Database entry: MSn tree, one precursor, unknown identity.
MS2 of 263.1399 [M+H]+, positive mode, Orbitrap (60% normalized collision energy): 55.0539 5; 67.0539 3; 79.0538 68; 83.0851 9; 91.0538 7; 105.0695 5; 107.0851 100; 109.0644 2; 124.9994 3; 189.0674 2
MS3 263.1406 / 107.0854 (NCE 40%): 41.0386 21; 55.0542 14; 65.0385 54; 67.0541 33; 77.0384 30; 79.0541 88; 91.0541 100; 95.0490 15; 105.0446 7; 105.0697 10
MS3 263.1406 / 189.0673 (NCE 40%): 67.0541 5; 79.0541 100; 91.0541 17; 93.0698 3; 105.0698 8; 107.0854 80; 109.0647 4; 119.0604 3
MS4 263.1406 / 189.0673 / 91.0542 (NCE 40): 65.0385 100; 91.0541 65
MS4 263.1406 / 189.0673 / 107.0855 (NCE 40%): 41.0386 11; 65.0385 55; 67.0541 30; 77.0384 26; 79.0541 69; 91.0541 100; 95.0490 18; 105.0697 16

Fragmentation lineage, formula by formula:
C12H24O4P+, minus C4H13O4P gives C8H11+
C12H24O4P+, minus C4H10O gives C8H14O3P+, minus CH7O3P gives C7H7+
C12H24O4P+, minus C4H10O gives C8H14O3P+, minus H3O3P gives C8H11+
What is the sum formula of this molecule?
C12H23O4P
Give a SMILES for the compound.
CCOP(=O)(CC(=O)C1CCCCC1)OCC
